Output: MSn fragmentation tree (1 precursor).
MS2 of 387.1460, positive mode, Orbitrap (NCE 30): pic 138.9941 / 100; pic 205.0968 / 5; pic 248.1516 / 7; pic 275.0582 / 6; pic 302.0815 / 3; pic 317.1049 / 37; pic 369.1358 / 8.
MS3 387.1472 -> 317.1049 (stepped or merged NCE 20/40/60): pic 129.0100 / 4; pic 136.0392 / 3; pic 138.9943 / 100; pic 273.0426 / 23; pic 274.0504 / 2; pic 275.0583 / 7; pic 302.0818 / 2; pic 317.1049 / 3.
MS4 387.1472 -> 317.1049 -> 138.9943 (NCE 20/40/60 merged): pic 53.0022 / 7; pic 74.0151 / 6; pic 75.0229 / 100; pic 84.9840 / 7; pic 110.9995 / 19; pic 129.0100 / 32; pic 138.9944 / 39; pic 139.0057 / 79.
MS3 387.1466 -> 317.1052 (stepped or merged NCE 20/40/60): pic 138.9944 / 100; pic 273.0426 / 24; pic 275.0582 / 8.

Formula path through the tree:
C21H24ClN2O3+ -(C4H6O)-> C17H18ClN2O2+ -(C10H14N2O)-> C7H4ClO+
adduct: [M+H]+
formula: C21H23ClN2O3
smiles: Clc1ccc(C(=O)Nc2ccc3c(c2)N(CCC)C(=O)C(C)(C)CO3)cc1
